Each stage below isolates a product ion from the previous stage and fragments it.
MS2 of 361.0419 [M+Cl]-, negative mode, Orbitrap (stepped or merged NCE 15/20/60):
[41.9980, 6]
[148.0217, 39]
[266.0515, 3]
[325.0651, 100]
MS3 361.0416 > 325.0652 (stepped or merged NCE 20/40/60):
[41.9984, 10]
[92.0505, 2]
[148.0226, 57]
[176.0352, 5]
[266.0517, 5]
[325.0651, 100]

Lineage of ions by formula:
C17H14ClN2O3S- -(ClH)-> C17H13N2O3S-
1. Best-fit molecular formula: C17H14N2O3S
2. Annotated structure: COC(=O)c1ccc(NC(=O)c2ccc3nc(C)sc3c2)cc1
